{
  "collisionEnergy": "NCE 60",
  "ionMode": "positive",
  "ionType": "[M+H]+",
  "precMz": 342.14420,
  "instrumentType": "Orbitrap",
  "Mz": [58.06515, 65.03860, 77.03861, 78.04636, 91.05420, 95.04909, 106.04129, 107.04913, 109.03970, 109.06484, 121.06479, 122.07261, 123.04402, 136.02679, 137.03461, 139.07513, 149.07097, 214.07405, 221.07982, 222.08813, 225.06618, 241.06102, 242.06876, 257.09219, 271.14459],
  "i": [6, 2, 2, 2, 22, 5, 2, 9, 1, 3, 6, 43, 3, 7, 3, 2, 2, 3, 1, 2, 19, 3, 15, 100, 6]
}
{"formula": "C18H19N3O4", "smiles": "CCC1NC(=O)N(c2ccc(Oc3ccc(C)c(OC)c3)nc2)C1=O", "name": "AUT1"}
